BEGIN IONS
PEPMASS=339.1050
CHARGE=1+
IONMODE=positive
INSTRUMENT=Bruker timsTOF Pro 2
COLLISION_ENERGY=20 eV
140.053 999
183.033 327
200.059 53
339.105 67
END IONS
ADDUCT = [M+H]+
NEUTRAL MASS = 338.0968
FORMULA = C15H19ClN4OS
FRAGMENTS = 200.059 C8H11ClN3O+; 183.033 C8H8ClN2O+; 140.053 C7H10NS+
RDBE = 8
GROUPS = amide, pyridine, thiazole, aryl chloride
NAME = 5-chloro-6-(ethylamino)-N-[2-(5-methyl-1,3-thiazol-2-yl)propan-2-yl]pyridine-3-carboxamide
SMILES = N(C(=O)c1cnc(NCC)c(Cl)c1)C(C)(C)c1ncc(C)s1
